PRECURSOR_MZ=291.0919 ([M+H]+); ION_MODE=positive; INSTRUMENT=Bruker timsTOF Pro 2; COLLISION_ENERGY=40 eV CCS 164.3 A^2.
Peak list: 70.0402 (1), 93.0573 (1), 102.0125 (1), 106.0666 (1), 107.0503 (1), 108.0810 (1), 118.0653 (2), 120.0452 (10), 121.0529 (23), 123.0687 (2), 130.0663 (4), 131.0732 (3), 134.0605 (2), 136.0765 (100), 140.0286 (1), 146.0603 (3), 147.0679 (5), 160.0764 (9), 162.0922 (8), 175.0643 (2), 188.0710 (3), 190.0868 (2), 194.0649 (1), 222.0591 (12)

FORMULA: C13H14N4O2S
SMILES: c1(OC)ccccc1N1CCC(Sc2nnc[nH]2)C1=O
NAME: 1-(2-methoxyphenyl)-3-(4H-1,2,4-triazol-3-ylsulfanyl)pyrrolidin-2-one
